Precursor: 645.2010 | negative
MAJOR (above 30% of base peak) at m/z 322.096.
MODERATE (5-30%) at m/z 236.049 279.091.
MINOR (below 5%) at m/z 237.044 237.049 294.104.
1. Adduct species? [2M-H]-
2. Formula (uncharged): C15H18ClN3O3
3. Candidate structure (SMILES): O=C(c1cc(Cl)ccc1O)N1CCC(N2CCNC2=O)CC1
4. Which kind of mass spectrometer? Bruker timsTOF Pro 2
5. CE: 60 eV
6. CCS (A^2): 241.6
